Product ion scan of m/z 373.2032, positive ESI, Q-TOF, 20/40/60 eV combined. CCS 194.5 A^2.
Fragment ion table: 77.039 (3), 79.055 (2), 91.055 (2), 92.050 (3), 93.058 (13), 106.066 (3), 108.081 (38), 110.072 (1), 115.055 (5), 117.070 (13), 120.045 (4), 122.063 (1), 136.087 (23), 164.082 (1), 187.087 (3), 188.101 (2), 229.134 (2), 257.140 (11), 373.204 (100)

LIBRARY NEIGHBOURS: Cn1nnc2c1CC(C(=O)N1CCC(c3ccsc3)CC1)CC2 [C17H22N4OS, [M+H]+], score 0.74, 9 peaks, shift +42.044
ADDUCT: [M+H]+
CANDIDATE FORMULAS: C10H23F3N10O2 (+0.5 ppm), C17H29ClF4N2 (+1.0 ppm), C23H24N4O (+2.5 ppm), C15H31F2N2O4P (-8.1 ppm), C15H32O10 (-9.7 ppm); 60 CHNOPSFCl formulas within 10 ppm
FORMULA: C23H24N4O
PRECURSOR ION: C23H25N4O+
FRAGMENTS: 136.087 C7H10N3+; 117.070 C9H9+; 93.058 C6H7N+
SMILES: Cn1nnc2c1CC(C(=O)N(c1ccccc1)C1Cc3ccccc3C1)CC2
